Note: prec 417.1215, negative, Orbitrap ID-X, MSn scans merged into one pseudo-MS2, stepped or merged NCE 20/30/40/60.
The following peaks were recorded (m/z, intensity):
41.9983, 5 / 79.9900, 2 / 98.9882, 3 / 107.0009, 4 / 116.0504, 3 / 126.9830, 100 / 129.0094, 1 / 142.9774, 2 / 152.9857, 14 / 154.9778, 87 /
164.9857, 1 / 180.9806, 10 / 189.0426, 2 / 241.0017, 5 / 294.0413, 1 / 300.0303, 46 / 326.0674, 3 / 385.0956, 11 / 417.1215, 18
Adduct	[M-H]-
Formula	C21H23ClN2O5
Smiles	COC(=O)C(Cc1ccccc1)NC(=O)c1cnc(OC2CCOCC2)c(Cl)c1
